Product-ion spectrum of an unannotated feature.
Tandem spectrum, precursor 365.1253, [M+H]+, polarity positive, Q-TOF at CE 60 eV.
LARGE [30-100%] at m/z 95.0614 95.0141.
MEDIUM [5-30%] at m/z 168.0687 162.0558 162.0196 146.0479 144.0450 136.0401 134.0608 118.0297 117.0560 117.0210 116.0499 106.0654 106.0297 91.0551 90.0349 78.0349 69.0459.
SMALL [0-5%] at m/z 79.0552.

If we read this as [M+H]+, the neutral should be 365.1253 - 1.0073 = 364.1180 Da.
How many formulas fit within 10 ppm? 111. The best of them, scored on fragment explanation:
C16H17FN4O5 -0.8 ppm, 100%
C17H21N2O5P -2.2 ppm, 100%
C19H16N4O4 +2.4 ppm, 100%
C18H21ClN2O4 -2.6 ppm, 100%
Fragment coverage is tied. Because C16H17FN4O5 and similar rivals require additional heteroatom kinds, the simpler C19H16N4O4 is chosen (+2.4 ppm; RDBE 14).
Explaining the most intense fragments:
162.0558 C9H8NO2+, loss of C10H9N3O2
162.0196 C8H4NO3+, loss of C11H13N3O
144.0450 C9H6NO+, loss of C10H11N3O3
134.0608 C8H8NO+, loss of C11H9N3O3
106.0654 C7H8N+, loss of C12H9N3O4
106.0297 C6H4NO+, loss of C13H13N3O3
95.0614 C5H7N2+, loss of C14H10N2O4
91.0551 C7H7+, loss of C12H10N4O4
78.0349 C5H4N+, loss of C14H13N3O4
Confirmed: O=C(Nc1cccc(OCCn2cccn2)c1)c1cc(-c2ccco2)on1 (C19H16N4O4).
